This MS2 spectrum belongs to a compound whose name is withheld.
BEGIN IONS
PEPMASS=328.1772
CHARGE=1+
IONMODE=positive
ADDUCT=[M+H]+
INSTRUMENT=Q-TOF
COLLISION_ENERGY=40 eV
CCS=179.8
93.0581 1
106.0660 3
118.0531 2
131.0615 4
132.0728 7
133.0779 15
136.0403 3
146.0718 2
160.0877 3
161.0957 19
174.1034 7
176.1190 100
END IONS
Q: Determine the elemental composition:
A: C17H21N5O2
Q: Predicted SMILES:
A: CN(C)c1ccc(C2CCCN2C(=O)c2ncoc2C2CC2)nn1
